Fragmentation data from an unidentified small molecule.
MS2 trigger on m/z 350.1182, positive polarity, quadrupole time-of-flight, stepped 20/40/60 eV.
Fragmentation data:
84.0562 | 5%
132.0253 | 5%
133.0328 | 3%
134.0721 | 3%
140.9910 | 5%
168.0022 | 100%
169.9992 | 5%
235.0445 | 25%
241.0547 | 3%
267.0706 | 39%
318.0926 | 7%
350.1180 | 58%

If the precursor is [M+H]+, then M = 350.1182 - 1.0073 = 349.1109 Da.
Taking C16H17ClFN5O from the 87 candidates at 10 ppm (+1.0 ppm error, RDBE 10).
MS2 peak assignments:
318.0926 C15H14ClFN5+, loss of methanol (CH4O)
267.0706 C13H13ClFN2O+, loss of C3H5N3
235.0445 C12H9ClFN2+, loss of C4H9N3O
168.0022 C8H4ClFN+, loss of C8H14N4O
140.9910 C7H3ClF+, loss of C9H15N5O
133.0328 C8H4FN+, loss of C8H14ClN4O
132.0253 C8H3FN+, loss of C8H15ClN4O
84.0562 C3H6N3+, loss of C13H12ClFN2O
Observed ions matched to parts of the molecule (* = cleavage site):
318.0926 *C1CC(c2nc(C)n[nH]2)N(Cc2ccc(F)c(C#N)c2Cl)C1
267.0706 *C1CC(OC)CN1Cc1ccc(F)c(C#N)c1Cl
235.0445 *C1CC(*)N(Cc2ccc(F)c(C#N)c2Cl)C1
168.0022 *Cc1ccc(F)c(C#N)c1Cl
Formula C16H17ClFN5O - structure COC1CC(c2nc(C)n[nH]2)N(Cc2ccc(F)c(C#N)c2Cl)C1.
